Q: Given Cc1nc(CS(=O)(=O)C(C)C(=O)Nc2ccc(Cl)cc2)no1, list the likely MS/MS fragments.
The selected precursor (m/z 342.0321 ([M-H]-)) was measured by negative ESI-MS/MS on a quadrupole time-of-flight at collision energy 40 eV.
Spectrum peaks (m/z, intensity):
strong, 30-100% | 126.011; 151.007
medium, 5-30% | 83.025; 109.041
weak, 0-5% | 182.037; 195.034; 222.044
Ion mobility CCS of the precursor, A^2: 182.4
